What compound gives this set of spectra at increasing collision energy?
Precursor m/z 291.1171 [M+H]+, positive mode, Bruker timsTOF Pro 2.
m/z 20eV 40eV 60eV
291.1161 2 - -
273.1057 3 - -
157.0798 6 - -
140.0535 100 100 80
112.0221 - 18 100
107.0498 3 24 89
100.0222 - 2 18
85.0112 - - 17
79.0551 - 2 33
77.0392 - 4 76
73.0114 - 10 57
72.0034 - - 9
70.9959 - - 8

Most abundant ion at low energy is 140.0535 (C7H10NS+); at high energy it is 112.0221 (C5H6NS+).
Q: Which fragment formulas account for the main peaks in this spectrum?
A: 140.0535 C7H10NS+, 112.0221 C5H6NS+, 107.0498 C7H7O+, 100.0222 C4H6NS+, 79.0551 C6H7+, 77.0392 C6H5+
Q: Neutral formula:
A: C15H18N2O2S
Q: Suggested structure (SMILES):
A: c1cccc(CC(=O)NC(CC)c2ncc(C)s2)c1O
